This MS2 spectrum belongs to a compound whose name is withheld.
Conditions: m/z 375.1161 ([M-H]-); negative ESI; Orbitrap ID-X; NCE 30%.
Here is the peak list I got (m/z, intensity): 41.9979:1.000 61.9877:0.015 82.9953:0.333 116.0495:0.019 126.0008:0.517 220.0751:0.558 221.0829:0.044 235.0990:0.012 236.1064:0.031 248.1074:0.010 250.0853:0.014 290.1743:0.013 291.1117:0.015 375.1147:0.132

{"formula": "C22H20N2O2S", "smiles": "COc1ccc(C(CNC(=O)c2cccs2)c2c[nH]c3ccccc23)cc1"}
